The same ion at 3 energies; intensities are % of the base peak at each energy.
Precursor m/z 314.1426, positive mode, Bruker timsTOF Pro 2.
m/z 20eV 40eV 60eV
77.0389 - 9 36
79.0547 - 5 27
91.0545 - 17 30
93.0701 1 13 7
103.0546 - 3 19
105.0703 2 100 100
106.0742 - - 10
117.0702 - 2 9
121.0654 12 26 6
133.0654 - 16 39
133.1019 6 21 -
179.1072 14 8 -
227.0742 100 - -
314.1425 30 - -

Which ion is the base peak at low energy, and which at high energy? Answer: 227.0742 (C11H15O3S+) and 105.0703 (C8H9+), respectively.
{"adduct": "[M+H]+", "fragments": "227.0742 C11H15O3S+, 133.1019 C10H13+, 121.0654 C8H9O+, 105.0703 C8H9+, 103.0546 C8H7+, 93.0701 C7H9+, 91.0545 C7H7+, 77.0389 C6H5+", "formula": "C15H23NO4S", "smiles": "COc1cc(C)c(C(C)C)cc1S(=O)(=O)N1CCOCC1"}
